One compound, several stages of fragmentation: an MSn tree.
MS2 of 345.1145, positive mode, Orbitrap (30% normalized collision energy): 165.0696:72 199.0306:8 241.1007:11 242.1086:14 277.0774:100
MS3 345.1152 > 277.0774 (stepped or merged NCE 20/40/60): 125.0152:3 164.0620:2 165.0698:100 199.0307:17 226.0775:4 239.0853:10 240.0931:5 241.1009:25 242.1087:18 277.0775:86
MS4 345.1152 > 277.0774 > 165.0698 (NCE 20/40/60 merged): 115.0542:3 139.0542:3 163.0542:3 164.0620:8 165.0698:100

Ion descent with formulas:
C22H18ClN2+ -(C3H4N2)-> C19H14Cl+ -(C6H5Cl)-> C13H9+
adduct	[M+H]+
formula	C22H17ClN2
smiles	Clc1ccccc1C(c1ccccc1)(c1ccccc1)n1ccnc1
name	clotrimazole
